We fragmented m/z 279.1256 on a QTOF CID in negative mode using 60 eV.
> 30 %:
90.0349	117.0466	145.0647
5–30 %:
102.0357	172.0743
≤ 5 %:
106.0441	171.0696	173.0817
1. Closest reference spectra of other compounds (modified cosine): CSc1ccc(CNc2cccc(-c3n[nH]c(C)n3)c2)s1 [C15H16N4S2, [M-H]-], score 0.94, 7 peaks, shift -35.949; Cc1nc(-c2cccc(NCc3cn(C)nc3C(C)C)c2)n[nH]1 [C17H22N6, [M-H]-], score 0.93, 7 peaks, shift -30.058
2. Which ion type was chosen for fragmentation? [M-H]-
3. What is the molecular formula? C16H16N4O
4. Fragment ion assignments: 171.0696 C9H7N4-, 106.0441 C7H6O-, 102.0357 C7H4N-, 90.0349 C6H4N-
5. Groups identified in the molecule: phenol, aniline nitrogen, benzene ring
6. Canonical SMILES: Cc1nc(-c2cccc(NCc3cccc(O)c3)c2)n[nH]1
